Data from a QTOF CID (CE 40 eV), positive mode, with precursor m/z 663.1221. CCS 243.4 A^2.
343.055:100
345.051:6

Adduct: [2M+Na]+
Neutral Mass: 320.0653
Formula: C15H16N2O2S2
